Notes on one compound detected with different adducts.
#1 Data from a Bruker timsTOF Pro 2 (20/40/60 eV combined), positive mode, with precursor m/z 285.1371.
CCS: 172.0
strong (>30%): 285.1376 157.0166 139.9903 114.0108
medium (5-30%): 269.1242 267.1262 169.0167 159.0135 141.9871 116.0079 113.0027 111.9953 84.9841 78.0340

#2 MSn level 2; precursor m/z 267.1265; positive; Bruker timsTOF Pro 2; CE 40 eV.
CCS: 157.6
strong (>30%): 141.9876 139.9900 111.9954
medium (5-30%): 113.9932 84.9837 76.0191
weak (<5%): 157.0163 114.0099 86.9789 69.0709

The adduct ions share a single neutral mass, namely 284.1298 from 285.1371 as [M+H]+, 284.1298 from 267.1265 as [M+H-H2O]+.
Determine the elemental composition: C14H21ClN2O2. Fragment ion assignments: from the [M+H]+ precursor, 267.1262 C14H20ClN2O+, 157.0166 C6H6ClN2O+, 139.9903 C6H3ClNO+, 114.0108 C5H5ClN+, 111.9953 C5H3ClN+. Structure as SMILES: C(C)C(CC)(CCO)CNC(=O)c1ccncc1Cl.
